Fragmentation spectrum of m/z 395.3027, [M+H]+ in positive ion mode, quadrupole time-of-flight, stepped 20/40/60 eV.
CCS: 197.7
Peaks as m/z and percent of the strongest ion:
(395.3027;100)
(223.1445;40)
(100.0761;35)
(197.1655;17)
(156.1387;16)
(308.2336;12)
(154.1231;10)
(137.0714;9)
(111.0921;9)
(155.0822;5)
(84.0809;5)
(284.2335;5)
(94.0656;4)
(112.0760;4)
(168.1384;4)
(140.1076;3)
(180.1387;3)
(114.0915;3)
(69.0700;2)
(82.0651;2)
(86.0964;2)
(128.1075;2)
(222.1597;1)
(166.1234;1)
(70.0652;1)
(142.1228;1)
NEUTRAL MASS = 394.2944
FRAGMENTS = 308.2336 C17H30N3O2+, 223.1445 C12H19N2O2+, 197.1655 C11H21N2O+, 156.1387 C9H18NO+, 100.0761 C5H10NO+
NEUTRAL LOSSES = C4H9NO (morpholine) to 308.2336
DIAGNOSTIC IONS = 100.0761 = methylene-morpholinium; 84.0809 = tetrahydropyridinium (piperidine type)
FORMULA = C21H38N4O3
RDBE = 5
SMILES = CC(C)C(CN1CCOCC1)NC(=O)C1CCCN(C(=O)NC2CCCC2)C1
